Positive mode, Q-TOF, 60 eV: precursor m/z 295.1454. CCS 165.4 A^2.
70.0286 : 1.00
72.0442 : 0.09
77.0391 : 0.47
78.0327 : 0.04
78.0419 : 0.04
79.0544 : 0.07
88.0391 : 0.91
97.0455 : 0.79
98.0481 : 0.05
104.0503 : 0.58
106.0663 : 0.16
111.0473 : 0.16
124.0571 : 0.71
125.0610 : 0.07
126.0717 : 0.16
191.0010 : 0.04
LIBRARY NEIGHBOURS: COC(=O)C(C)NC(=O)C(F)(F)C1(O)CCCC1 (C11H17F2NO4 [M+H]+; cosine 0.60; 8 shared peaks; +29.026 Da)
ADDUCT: [M+H]+
NEUTRAL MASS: 294.1380
FORMULA: C15H19FN2O3
SMILES: Cc1cccc(NC(=O)C(=O)N2CCOCCC2C)c1F
